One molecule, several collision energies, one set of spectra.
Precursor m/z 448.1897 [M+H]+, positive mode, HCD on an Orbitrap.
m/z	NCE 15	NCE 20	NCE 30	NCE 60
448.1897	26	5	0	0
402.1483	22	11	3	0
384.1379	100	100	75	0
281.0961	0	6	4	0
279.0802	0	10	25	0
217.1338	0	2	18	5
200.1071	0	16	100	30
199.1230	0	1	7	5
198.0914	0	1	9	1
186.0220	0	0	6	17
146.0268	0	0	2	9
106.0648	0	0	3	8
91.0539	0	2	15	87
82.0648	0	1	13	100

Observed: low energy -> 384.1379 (C20H22N3O3S+) base peak; high energy -> 82.0648 (C5H8N+) base peak.
fragments: 402.1483 C20H24N3O4S+; 384.1379 C20H22N3O3S+; 217.1338 C13H17N2O+; 200.1071 C13H14NO+; 186.0220 C7H8NO3S+; 91.0539 C7H7+; 82.0648 C5H8N+
formula: C22H29N3O5S
name: ETHYL 4-{[4-(BENZYLCARBAMOYL)PIPERIDIN-1-YL]SULFONYL}-2,5-DIMETHYL-1H-PYRROLE-3-CARBOXYLATE
smiles: C1CC(C(=O)NCc2ccccc2)CCN1S(=O)(=O)c1c(C)[nH]c(C)c1C(=O)OCC
